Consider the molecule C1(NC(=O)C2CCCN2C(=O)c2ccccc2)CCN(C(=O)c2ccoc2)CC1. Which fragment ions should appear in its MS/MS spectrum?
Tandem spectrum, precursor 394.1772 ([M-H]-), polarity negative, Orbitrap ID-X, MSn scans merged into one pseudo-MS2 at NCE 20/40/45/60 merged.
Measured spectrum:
Big peaks [over 30%]: m/z 394.177
Mid-size peaks [5 to 30%]: m/z 41.998 61.988 119.050 120.045 146.025 146.061 172.040 172.076 200.072
Small peaks [up to 5%]: m/z 96.045 110.024 144.045 174.092
